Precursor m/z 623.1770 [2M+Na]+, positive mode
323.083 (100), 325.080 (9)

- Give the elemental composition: C16H16N2O2S
- Unsaturation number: 10
- MS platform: Bruker timsTOF Pro 2
- Collision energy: 20/40/60 eV combined
- CCS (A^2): 243.8
